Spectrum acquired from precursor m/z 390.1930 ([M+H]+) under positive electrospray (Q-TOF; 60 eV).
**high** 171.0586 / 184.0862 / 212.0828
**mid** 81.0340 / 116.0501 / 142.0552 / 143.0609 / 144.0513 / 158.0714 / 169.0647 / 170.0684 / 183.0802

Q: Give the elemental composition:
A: C22H23N5O2
Q: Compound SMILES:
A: Cc1nn(C)c2nc(-c3ccco3)cc(C(=O)N(C)c3ccccc3N(C)C)c12
